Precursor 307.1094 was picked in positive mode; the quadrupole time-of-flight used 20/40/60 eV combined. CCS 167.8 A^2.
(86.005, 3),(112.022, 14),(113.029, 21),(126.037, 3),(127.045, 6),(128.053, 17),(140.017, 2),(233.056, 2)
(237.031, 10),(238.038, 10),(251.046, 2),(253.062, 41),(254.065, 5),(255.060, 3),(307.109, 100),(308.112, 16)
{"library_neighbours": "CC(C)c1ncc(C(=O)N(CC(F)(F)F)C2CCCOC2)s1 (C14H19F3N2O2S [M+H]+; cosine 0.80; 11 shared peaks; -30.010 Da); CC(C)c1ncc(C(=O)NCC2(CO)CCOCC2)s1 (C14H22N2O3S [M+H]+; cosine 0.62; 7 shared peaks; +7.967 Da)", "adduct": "[M+H]+", "formula": "C13H17F3N2OS", "precursor_ion": "C13H18F3N2OS+", "fragments": "253.062 C9H12F3N2OS+; 238.038 C8H9F3N2OS+; 128.053 C6H10NS+; 113.029 C5H7NS+; 112.022 C5H6NS+", "smiles": "C(C)(C)c1ncc(C(=O)N(CC2CC2)CC(F)(F)F)s1"}
